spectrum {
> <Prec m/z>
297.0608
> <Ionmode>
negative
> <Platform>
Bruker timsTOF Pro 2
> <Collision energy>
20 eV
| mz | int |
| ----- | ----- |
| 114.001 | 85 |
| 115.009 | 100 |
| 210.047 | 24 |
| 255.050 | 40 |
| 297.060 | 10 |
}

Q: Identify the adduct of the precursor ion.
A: [M-H]-
Q: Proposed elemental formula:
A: C10H14N6OS2
Q: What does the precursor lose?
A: C2H2O (ketene) to 255.050
Q: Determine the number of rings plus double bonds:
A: 7
Q: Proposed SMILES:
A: CCN(C(C)=O)c1nc(CSc2nnc(N)[nH]2)cs1
